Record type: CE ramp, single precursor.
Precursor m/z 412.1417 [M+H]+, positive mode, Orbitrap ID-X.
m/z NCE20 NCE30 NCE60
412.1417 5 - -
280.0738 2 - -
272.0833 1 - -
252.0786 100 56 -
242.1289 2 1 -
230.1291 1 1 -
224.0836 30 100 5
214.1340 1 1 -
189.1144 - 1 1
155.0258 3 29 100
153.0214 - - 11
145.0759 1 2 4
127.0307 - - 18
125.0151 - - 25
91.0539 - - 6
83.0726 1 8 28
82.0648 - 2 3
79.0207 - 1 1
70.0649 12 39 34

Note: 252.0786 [C13H15ClNO2+] is the top peak at low CE, replaced by 155.0258 [C8H8ClO+] once the energy is high.
{"fragments": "252.0786 C13H15ClNO2+; 224.0836 C12H15ClNO+; 155.0258 C8H8ClO+; 127.0307 C7H8Cl+; 125.0151 C7H6Cl+; 83.0726 C5H9N+; 70.0649 C4H8N+", "formula": "C22H22ClN3O3", "smiles": "Cc1cccc(-c2noc(C3CCCN3C(=O)COc3ccc(Cl)cc3C)n2)c1", "name": "2-(4-CHLORO-2-METHYLPHENOXY)-1-{2-[3-(3-METHYLPHENYL)-1,2,4-OXADIAZOL-5-YL]PYRROLIDIN-1-YL}ETHAN-1-ONE"}
